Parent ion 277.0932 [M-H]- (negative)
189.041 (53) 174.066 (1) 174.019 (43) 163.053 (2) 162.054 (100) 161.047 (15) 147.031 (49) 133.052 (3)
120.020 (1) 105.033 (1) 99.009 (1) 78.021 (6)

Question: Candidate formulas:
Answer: C7H14F4N4O3 (+1.0 ppm), C12H14N4O4 (-3.7 ppm), C10H19N2O5P (-9.6 ppm), C9H17F3O6 (+9.9 ppm); 25 CHNOPSFCl formulas within 10 ppm
Question: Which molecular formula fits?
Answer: C12H14N4O4
Question: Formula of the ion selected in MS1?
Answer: C12H13N4O4-
Question: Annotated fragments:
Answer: 189.041 C8H5N4O2-; 161.047 C7H5N4O-; 133.052 C6H5N4-
Question: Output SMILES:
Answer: n1c(NC(=O)CCC(=O)O)ccc2c1n(C)c(=O)n2C
Question: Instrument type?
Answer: Bruker timsTOF Pro 2
Question: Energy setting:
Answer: 60 eV
Question: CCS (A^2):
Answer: 170.6
